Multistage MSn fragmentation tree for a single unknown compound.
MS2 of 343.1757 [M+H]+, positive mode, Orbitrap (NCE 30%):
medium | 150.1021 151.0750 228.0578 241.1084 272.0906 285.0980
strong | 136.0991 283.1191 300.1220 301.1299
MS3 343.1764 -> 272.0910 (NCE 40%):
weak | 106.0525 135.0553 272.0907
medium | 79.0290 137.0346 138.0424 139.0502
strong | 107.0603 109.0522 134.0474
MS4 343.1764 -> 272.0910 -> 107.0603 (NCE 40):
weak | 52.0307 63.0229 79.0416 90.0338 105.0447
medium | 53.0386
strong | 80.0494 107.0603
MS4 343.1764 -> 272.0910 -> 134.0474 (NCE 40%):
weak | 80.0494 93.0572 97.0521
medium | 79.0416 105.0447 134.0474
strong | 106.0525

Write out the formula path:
C18H23N4O3+ -(C5H11)-> C13H12N4O3+
Write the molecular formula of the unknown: C18H22N4O3. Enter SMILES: CCN(c1ccc(NC(=O)c2cnc(C(=O)OC)cn2)cc1)C(C)C.
